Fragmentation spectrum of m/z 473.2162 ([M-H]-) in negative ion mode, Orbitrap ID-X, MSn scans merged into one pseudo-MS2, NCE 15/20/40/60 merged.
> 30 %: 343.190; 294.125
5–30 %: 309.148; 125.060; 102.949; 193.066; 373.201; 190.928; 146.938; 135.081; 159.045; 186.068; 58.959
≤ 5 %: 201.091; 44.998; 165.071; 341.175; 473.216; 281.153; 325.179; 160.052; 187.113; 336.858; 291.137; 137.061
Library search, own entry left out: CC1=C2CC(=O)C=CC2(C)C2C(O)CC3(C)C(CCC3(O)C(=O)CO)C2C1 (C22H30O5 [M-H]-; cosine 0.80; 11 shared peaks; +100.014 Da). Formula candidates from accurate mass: C19H39O11P (+1.0 ppm), C30H34O3S (+1.3 ppm), C26H34O8 (-4.0 ppm); 103 CHNOPSFCl formulas within 5 ppm. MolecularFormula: C26H34O8. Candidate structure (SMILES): CC1CC2C(C(O)CC3(C)C2CCC3(O)C(=O)COC(=O)CCC(=O)O)C2(C)C=CC(=O)C=C12. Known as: Methylprednisolone hemisuccinate.
